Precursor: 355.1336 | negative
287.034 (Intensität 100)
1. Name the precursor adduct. [M+Cl]-
2. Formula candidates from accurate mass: C16H29FOS2 (-0.6 ppm), C19H20N4O (+1.5 ppm), C11H21F5N4O (+2.0 ppm), C17H25N2O2P (-3.6 ppm); 16 CHNOPSFCl formulas within 5 ppm
3. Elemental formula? C19H20N4O
4. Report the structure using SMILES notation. C(=O)(NCc1c(C)nc2ccccn12)NCC1Cc2ccccc21
5. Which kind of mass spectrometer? Orbitrap ID-X
6. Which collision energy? NCE 15/20/60 merged
